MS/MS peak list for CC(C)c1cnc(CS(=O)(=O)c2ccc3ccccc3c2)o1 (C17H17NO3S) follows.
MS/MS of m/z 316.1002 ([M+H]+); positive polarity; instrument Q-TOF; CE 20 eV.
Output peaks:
- +++ (over 30%): 124.076 [C7H10NO+], 316.101 [C17H18NO3S+]
- ++ (5 to 30%): 82.065 [C5H8N+], 175.022 [C10H7OS+]
- + (up to 5%): 96.081 [C6H10N+]
CCS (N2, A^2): 175.9
